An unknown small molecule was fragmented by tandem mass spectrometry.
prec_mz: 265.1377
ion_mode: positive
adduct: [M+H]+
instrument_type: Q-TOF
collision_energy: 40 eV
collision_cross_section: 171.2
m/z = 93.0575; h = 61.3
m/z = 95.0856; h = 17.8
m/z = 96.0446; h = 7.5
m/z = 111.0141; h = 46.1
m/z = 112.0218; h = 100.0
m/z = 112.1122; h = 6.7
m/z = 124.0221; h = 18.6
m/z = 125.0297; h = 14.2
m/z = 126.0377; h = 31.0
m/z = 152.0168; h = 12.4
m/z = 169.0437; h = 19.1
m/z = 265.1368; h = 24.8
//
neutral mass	264.1296
precursor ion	C14H21N2OS+
fragments	112.0218 C5H6NS+, 111.0141 C5H5NS+, 93.0575 C6H7N+
formula	C14H20N2OS
rdbe	6
groups	amide; thioether; pyridine
smiles	O=C(CSc1ccncc1)NC1CCCCCC1
